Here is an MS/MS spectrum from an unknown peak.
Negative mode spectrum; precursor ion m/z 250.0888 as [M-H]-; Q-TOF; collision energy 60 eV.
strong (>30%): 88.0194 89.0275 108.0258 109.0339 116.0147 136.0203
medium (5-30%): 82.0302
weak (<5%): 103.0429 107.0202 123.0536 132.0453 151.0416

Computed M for [M-H]-: 250.0888 + 1.0073 = 251.0961
Against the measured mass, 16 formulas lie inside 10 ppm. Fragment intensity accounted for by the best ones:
C13H14FNO3 +1.2 ppm, 99%
C6H11F2N7O2 +7.4 ppm, 80%
C13H17NO2S -7.7 ppm, 79%
C11H11F2N5 -8.7 ppm, 79%
Fragment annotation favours C13H14FNO3, with a +1.2 ppm error and RDBE of 7.
Breaking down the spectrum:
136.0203 C7H3FNO-, loss of C6H10O2
116.0147 C7H2NO-, loss of C6H11FO2
109.0339 C6H4FN-, loss of C7H9O3
108.0258 C6H3FN-, loss of C7H10O3
89.0275 C6H3N-, loss of C7H10FO3
88.0194 C6H2N-, loss of C7H11FO3
Give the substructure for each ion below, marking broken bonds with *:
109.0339 *Nc1ccc(F)c(*)c1
108.0258 *Nc1ccc(F)c(*)c1
Output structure CC(=O)Nc1ccc(F)c(C(=O)OCC2CC2)c1, formula C13H14FNO3.
